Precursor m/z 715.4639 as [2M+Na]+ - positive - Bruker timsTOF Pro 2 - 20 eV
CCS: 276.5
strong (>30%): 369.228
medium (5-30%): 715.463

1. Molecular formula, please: C19H30N4O2
